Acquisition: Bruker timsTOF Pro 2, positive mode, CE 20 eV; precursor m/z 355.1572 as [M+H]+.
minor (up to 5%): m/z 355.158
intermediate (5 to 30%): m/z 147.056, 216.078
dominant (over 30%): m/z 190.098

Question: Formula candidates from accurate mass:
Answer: C19H19FN4O2 (+2.0 ppm), C15H24F2O7 (+2.6 ppm), C17H24FN2O3P (-2.6 ppm), C14H17F3N8 (-8.2 ppm), C17H29Cl2FO2 (-8.3 ppm); 68 CHNOPSFCl formulas within 10 ppm
Question: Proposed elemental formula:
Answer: C19H19FN4O2
Question: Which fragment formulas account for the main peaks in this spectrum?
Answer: 216.078 C11H10N3O2+; 147.056 C8H7N2O+
Question: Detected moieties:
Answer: urea; benzene ring; pyrimidine; aryl fluoride
Question: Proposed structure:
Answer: CN(Cc1nc2ccccc2c(=O)[nH]1)C(=O)NCCc1ccc(F)cc1
